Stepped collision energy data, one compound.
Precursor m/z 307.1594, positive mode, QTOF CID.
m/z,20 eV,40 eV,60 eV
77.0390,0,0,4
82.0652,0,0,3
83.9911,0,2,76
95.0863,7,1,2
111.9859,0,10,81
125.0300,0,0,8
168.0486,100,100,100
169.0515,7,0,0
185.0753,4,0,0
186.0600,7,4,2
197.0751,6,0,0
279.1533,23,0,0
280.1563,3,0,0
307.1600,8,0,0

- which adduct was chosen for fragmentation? [M+H]+
- Give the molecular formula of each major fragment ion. 279.1533 C15H23N2OS+; 168.0486 C8H10NOS+; 111.9859 C4H2NOS+; 83.9911 C3H2NS+
- What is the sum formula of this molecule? C15H22N4OS
- Propose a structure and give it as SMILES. CC(C)(C)c1nc(C(=O)N2CCCC(C3(C)N=N3)C2)cs1
- Record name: 1-(2-tert-butyl-1,3-thiazole-4-carbonyl)-3-(3-methyl-3H-diazirin-3-yl)piperidine
